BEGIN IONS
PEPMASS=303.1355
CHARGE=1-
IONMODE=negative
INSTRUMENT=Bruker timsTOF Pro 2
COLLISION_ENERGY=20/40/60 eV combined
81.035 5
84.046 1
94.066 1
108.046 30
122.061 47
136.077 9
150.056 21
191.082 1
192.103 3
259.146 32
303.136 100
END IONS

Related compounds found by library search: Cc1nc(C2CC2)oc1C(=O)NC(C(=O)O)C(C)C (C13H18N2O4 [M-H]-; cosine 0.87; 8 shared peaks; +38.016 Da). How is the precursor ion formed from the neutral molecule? [M-H]-. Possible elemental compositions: C16H20N2O4 (+1.5 ppm), C15H25ClO4 (-4.5 ppm), C11H20F4N2O3 (+5.8 ppm), C10H22F2N2O6 (-6.0 ppm), C16H21ClN4 (-8.9 ppm); 29 CHNOPSFCl formulas within 10 ppm. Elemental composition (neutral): C16H20N2O4. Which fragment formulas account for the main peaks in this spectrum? 259.146 C15H19N2O2-; 122.061 C7H8NO-; 108.046 C6H6NO-. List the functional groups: carboxylic acid, amide, pyrrolidine. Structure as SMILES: Cc1nc(C2CC2)oc1C(=O)N1CC2CCCC2C1C(=O)O.
